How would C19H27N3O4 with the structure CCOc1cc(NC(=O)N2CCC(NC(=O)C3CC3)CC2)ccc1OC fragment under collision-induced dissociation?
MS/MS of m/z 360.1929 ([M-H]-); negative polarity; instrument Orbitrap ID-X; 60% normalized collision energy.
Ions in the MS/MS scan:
ABUNDANT: [84.0450 167.1184]
LESS ABUNDANT: [41.9981 110.0606 149.0112 165.1028]
LOW ABUNDANCE: [150.0189]
